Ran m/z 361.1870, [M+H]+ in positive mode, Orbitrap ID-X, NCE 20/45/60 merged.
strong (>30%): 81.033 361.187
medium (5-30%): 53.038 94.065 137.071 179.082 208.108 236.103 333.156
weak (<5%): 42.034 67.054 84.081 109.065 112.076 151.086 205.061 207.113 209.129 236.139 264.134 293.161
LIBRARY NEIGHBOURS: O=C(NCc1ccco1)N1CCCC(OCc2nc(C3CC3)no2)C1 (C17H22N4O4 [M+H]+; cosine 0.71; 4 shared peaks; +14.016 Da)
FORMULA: C18H24N4O4
FRAGMENTS: 333.156 C16H21N4O4+; 236.103 C11H14N3O3+; 81.033 C5H5O+
NEUTRAL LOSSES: C2H4 (ethylene) to 333.156
DIAGNOSTIC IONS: 84.081 = tetrahydropyridinium (piperidine type)
GROUPS: amide; piperidine; furan; pyrimidine
NAME: 1-(3-ETHYL-1-METHYL-2,6-DIOXO-1,2,3,6-TETRAHYDROPYRIMIDIN-4-YL)-N-[(FURAN-2-YL)METHYL]PIPERIDINE-3-CARBOXAMIDE
SMILES: CCn1c(N2CCCC(C(=O)NCc3ccco3)C2)cc(=O)n(C)c1=O
